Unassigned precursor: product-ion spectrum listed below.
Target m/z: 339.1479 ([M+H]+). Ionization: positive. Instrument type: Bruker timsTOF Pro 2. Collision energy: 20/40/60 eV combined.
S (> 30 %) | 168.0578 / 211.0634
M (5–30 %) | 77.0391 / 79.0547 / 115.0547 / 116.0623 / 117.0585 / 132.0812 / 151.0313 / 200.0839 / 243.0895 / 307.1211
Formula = C17H23ClN2O3
Groups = alcohol; methoxy; urea; benzene ring; aryl chloride
Smiles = COC(c1ccccc1Cl)C(C)NC(=O)NC1C=CC(CO)C1
